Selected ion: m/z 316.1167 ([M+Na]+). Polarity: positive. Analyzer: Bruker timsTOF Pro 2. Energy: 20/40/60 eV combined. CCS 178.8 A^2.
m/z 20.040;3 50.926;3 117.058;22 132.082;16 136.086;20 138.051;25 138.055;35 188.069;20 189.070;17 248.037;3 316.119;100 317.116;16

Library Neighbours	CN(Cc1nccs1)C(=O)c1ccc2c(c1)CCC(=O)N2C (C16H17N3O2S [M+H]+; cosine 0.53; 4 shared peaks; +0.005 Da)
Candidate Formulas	C16H15N5O (-0.6 ppm), C15H19NO5 (+3.9 ppm), C13H21F2NO2S (+4.7 ppm), C12H23NO5S (-7.6 ppm); 23 CHNOPSFCl formulas within 10 ppm
Formula	C15H19NO5
Precursor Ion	C15H19NNaO5+
Fragments	188.069 C9H11NNaO2+, 138.055 C7H8NO2+, 117.058 C8H7N+
Smiles	COc1ccc(C(CC(=O)O)NC(=O)C2CCCO2)cc1
